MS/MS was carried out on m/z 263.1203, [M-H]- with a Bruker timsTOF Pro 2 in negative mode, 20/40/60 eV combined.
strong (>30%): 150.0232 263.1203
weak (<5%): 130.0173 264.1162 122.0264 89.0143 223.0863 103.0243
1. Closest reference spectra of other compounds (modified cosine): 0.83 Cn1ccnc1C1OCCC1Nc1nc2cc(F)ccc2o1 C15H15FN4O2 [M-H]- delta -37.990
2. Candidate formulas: C14H17FN2O2 (+0.6 ppm), C17H16N2O (+5.0 ppm), C9H17F5N2O (+5.6 ppm), C13H22ClFO2 (-6.3 ppm); 14 CHNOPSFCl formulas within 10 ppm
3. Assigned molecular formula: C14H17FN2O2
4. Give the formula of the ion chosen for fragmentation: C14H16FN2O2-
5. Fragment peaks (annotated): 150.0232 C7H3FN2O-, 130.0173 C7H2N2O-
6. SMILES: CCCC1(Nc2nc3c(F)cccc3o2)CCOC1
